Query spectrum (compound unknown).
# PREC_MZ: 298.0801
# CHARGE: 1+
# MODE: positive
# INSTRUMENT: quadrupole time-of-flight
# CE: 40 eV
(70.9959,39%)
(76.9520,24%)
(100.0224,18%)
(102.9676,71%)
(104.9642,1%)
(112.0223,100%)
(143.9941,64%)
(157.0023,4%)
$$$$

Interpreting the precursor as [M+H]+ gives M = 298.0801 - 1.0073, i.e. 297.0728 Da.
Note: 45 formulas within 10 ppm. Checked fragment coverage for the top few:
C8H16FN5O2S2 -0.4 ppm, 100%
C11H15N5OS2 +3.4 ppm, 100%
C10H19NO5S2 +7.9 ppm, 100%
Both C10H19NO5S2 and C11H15N5OS2 rationalize the MS/MS pattern to the same extent, and the correct formula is C11H15N5OS2 (+3.4 ppm, RDBE 7).
Formulas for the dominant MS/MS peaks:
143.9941 C5H6NS2+, loss of C6H10N4O
112.0223 C5H6NS+, loss of C6H10N4OS
100.0224 C4H6NS+, loss of C7H10N4OS
Assign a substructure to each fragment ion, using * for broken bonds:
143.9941 *SCc1csc(C)n1
112.0223 *Cc1csc(C)n1
100.0224 *c1csc(C)n1
Spectrum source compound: Cc1nc(CSc2nnnn2C2CCOCC2)cs1, C11H15N5OS2.
